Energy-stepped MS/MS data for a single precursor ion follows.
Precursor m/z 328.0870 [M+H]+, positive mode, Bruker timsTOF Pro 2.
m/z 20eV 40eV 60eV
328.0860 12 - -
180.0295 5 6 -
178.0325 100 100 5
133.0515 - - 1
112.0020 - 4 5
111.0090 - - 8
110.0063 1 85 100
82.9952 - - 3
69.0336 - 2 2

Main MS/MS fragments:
178.0325 C9H8NOS+
Predicted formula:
C15H13N5O2S
Inferred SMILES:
Cc1oc(-c2ccsc2)nc1Cn1cnc2c(cnn2C)c1=O
